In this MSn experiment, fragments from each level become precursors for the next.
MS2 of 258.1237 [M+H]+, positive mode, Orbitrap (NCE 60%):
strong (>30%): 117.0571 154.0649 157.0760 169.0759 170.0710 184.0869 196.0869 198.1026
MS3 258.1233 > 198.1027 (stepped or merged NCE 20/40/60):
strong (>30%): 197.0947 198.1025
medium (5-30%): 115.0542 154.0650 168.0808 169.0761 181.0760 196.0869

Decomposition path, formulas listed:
C14H16N3O2+ -(C2H4O2)-> C12H12N3+
1. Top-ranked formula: C14H15N3O2
2. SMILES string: Cn1nc(C2CC2)c2c(C(=O)O)cc(C3CC3)nc21
